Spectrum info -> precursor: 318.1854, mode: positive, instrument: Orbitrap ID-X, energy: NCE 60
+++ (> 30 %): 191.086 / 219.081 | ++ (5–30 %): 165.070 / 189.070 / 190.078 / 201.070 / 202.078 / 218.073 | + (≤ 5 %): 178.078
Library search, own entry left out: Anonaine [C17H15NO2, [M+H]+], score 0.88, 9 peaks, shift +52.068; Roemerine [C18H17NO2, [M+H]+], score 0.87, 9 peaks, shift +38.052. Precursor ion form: [M+H]+. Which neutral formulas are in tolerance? C22H23NO (+0.5 ppm), C14H24F5NO (+1.0 ppm), C14H27N3O3S (+2.6 ppm); 10 CHNOPSFCl formulas within 5 ppm. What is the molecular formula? C22H23NO. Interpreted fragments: 219.081 C16H11O+; 191.086 C15H11+; 190.078 C15H10+. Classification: Benzenoids > Indanes > Indanones. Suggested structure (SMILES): O=C1C(=Cc2ccccc2)C(NC2CCCCC2)c2ccccc21. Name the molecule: (E/Z)-BCI.
